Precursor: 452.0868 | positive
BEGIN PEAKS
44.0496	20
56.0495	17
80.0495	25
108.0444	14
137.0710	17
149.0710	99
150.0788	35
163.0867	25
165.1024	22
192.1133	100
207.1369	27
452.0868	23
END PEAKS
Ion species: [M+H]+
From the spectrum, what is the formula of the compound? C20H22ClN3O3S2
What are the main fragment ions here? 192.1133 C10H14N3O+, 165.1024 C9H13N2O+, 163.0867 C9H11N2O+, 149.0710 C8H9N2O+, 44.0496 C2H6N+
Calculate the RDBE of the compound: 11
Based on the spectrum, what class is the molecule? Diazinanes / Piperazines
Propose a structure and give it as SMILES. COc1ccc(NS(=O)(=O)c2sc3ccc(Cl)cc3c2C)cc1N1CCNCC1
Instrument: Orbitrap ID-X, MSn scans merged into one pseudo-MS2
Which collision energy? merged NCE 20/40/45/60
